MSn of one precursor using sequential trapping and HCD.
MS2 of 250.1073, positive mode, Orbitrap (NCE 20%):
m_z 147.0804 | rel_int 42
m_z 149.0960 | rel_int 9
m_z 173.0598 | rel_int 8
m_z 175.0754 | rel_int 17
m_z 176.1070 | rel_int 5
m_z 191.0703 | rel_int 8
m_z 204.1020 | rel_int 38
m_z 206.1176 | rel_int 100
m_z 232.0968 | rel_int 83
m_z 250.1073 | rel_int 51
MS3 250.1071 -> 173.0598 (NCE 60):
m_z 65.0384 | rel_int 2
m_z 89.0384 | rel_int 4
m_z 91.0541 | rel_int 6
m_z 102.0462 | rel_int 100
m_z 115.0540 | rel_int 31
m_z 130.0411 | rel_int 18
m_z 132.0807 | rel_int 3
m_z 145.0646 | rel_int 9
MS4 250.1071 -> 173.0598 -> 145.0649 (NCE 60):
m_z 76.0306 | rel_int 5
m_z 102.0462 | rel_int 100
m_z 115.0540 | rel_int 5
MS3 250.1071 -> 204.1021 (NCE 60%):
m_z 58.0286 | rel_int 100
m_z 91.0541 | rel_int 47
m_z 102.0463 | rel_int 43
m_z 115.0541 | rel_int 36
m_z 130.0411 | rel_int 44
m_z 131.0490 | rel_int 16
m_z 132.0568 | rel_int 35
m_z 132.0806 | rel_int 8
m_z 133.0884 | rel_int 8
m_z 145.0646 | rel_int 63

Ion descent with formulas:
C13H16NO4+ -(C2H7NO2)-> C11H9O2+ -(CO)-> C10H9O+
C13H16NO4+ -(CH2O2)-> C12H14NO2+
{"adduct": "[M+H]+", "formula": "C13H15NO4", "smiles": "CN1C(=O)CC(C(=O)O)C1c1ccc(OC)cc1", "name": "2-(4-methoxyphenyl)-1-methyl-5-oxopyrrolidine-3-carboxylic acid"}
